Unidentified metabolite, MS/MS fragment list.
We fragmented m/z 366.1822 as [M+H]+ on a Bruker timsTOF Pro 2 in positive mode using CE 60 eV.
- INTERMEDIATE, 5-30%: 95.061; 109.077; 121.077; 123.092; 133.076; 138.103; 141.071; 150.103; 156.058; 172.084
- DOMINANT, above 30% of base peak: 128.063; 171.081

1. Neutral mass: 365.1739
2. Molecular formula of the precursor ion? C21H24N3O3+
3. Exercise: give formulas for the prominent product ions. 171.081 C12H11O+, 156.058 C9H6N3+, 128.063 C10H8+
4. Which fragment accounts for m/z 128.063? C10H8+
5. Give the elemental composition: C21H23N3O3
6. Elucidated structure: COc1ccc2cccc(CC(=O)NC3CCOC3c3cnn(C)c3)c2c1
7. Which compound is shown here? 2-(7-methoxynaphthalen-1-yl)-N-[(2R,3S)-2-(1-methyl-1H-pyrazol-4-yl)oxolan-3-yl]acetamide
